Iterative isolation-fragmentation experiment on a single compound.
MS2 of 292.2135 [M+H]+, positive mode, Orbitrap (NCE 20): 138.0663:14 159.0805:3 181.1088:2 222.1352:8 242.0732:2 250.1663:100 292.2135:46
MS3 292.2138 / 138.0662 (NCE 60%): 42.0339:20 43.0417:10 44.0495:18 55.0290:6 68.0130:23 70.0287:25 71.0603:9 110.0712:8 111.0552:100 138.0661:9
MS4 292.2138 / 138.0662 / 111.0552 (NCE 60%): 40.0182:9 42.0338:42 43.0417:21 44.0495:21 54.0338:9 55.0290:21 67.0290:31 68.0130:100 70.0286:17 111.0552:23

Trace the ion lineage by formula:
C15H26N5O+, minus C9H18N2 gives C6H8N3O+, minus CHN gives C5H7N2O+
Question: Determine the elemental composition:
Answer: C15H25N5O
Question: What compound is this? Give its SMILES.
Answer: CC(C)Oc1cc(N2CCN(C3CCNC3)CC2)ncn1
